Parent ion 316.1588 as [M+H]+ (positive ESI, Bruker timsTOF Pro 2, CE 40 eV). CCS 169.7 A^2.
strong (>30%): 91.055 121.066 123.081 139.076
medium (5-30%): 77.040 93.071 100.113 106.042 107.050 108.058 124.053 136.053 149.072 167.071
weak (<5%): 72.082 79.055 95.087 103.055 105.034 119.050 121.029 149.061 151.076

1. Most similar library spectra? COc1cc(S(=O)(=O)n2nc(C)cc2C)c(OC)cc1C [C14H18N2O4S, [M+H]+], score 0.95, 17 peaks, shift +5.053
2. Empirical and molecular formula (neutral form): C15H25NO4S
3. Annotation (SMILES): c1(OC)cc(S(=O)(=O)N(CCC)CCC)c(OC)cc1C
